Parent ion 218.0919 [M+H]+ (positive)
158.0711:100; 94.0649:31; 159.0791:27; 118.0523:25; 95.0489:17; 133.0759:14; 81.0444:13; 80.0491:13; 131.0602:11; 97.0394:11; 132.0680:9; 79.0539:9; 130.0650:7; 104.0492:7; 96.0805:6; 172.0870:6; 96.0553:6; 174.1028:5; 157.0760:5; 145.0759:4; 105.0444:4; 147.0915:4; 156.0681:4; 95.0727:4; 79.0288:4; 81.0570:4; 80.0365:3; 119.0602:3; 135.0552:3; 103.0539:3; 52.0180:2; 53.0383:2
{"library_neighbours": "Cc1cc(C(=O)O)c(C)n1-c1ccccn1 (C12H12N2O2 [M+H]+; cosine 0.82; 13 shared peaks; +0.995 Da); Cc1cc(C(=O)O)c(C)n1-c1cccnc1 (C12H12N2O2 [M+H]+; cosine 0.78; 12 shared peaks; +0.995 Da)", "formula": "C11H11N3O2", "smiles": "Cc1cc(C(=O)O)c(C)n1-c1ncccn1", "instrument": "Orbitrap ID-X", "collision_energy": "NCE 60%"}
